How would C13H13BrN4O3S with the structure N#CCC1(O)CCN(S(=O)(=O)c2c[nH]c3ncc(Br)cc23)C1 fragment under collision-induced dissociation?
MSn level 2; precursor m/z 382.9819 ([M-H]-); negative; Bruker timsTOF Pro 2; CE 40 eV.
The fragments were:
	194.956[999] [C7H4BrN2-]
	193.949[705] [C7H3BrN2-]
	341.956[478] [C11H9BrN3O3S-]
	257.910[327] [C7H3BrN2O2S-]
	209.944[216]
	258.918[116] [C7H4BrN2O2S-]
	78.918[34] [Br-]
	382.983[31] [C13H12BrN4O3S-]
CCS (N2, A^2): 171.7
